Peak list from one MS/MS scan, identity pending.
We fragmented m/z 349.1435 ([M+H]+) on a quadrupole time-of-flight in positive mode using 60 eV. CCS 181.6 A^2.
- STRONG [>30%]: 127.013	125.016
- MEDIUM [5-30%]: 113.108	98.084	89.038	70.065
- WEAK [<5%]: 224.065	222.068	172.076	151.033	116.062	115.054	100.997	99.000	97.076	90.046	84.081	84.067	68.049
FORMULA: C17H21ClN4O2
SMILES: Cc1noc(C(C)N2CCN(C(=O)Cc3ccccc3Cl)CC2)n1
